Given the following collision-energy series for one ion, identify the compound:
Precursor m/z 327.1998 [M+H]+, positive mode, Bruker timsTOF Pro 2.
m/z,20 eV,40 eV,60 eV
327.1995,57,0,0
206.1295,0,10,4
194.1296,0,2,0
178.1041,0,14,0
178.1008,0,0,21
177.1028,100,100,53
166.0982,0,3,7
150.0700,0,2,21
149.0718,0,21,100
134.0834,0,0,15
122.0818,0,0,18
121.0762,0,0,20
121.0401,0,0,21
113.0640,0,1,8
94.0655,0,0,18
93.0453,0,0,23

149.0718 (C8H9N2O+) becomes the base peak at high energy, while 177.1028 (C10H13N2O+) holds that role at low energy.
Question: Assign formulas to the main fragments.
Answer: 177.1028 C10H13N2O+; 149.0718 C8H9N2O+; 134.0834 C8H10N2+; 121.0762 C7H9N2+; 121.0401 C6H5N2O+; 94.0655 C6H8N+
Question: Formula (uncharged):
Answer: C16H24F2N4O
Question: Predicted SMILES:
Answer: CCN(CC)c1ccc(C(=O)NCC2CCNCC2(F)F)cn1
Question: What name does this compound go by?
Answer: 6-(diethylamino)-N-[(3,3-difluoropiperidin-4-yl)methyl]pyridine-3-carboxamide
